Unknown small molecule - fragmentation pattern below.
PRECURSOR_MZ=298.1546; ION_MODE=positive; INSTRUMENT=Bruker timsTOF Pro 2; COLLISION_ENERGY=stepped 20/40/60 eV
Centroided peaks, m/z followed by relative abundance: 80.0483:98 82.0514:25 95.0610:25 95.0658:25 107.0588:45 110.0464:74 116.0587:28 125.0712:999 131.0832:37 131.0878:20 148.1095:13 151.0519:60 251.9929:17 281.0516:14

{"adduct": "[M+H]+", "formula": "C17H19N3O2", "smiles": "Cn1cccc(NC(=O)NC2(C)Cc3ccccc3C2)c1=O"}
